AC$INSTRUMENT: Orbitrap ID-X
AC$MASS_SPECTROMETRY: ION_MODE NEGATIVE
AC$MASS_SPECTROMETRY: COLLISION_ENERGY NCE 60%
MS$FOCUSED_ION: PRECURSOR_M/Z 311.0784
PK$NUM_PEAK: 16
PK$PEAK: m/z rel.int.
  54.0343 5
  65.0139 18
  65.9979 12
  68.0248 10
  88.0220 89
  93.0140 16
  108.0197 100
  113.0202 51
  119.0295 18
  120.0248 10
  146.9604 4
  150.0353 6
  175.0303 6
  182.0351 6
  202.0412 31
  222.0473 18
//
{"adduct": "[M-H]-", "formula": "C13H14F2N4OS", "smiles": "CC(C(N)=S)C(O)(Cn1cncn1)c1cc(F)ccc1F"}
